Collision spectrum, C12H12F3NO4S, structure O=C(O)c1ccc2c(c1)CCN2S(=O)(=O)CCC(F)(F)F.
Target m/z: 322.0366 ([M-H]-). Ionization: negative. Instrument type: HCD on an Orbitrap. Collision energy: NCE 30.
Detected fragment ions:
160.9884 | 100
161.0475 | 60 C9H7NO2-
160.0399 | 26 C9H6NO2-
132.0449 | 13 C8H6NO-
116.0501 | 10 C8H6N-
322.0361 | 8 C12H11F3NO4S-
278.0462 | 7 C11H11F3NO2S-
181.0197 | 7
118.0658 | 6 C8H8N-
63.9620 | 6 O2S-
133.0528 | 4 C8H7NO-
64.9698 | 4 HO2S-
140.9823 | 3 C3H3F2O2S-
130.0657 | 2 C9H8N-
48.9749 | 2 HOS-
